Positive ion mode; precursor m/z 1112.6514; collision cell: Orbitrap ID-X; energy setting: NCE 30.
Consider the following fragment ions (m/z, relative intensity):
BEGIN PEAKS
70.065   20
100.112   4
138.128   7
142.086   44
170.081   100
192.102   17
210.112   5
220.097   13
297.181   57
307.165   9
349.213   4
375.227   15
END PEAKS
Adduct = [M+H]+
Formula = C57H89N7O15
Precursor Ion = C57H90N7O15+
Fragments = 297.181 C15H25N2O4+; 170.081 C8H12NO3+; 142.086 C7H12NO2+
Diagnostic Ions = 70.065 = pyrrolinium (proline/pyrrolidine immonium)
Rdbe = 17
Class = Organic acids and derivatives / Peptidomimetics
Smiles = CCC(C)C1NC(=O)C(NC(=O)C(CC(C)C)N(C)C(=O)C2CCCN2C(=O)C(C)O)C(C)OC(=O)C(Cc2ccc(OC)cc2)N(C)C(=O)C2CCCN2C(=O)C(CC(C)C)NC(=O)C(C)C(=O)C(C(C)C)OC(=O)CC1O
Name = Didemnin B
